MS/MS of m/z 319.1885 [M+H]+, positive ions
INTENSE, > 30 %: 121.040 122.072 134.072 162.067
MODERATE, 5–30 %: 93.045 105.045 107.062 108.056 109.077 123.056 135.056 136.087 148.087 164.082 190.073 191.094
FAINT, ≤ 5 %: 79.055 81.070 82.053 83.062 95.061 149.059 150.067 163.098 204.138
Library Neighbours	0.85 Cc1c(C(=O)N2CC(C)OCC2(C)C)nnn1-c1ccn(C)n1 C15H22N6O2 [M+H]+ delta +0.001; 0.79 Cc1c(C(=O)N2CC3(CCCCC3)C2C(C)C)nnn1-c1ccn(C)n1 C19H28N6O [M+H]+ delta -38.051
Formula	C15H22N6O2
Fragments	191.094 C9H11N4O+, 190.073 C8H8N5O+, 164.082 C8H10N3O+, 163.098 C8H11N4+, 162.067 C8H8N3O+, 83.062 C4H7N2+, 81.070 C6H9+, 79.055 C6H7+
Smiles	COCCC1(C)CN(C(=O)c2nnn(-c3ccn(C)n3)c2C)C1
Instrument	Bruker timsTOF Pro 2
Collision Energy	40 eV
Ccs	262.1
